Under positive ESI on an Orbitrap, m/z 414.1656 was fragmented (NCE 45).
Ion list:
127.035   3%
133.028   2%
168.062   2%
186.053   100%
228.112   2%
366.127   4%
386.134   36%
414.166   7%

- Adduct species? [M+H]+
- What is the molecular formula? C20H18F3N7
- SMILES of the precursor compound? Cn1ncc(-c2nn(C)c3ncnc(N4CCC4)c23)c1-c1ccc(C(F)(F)F)cc1
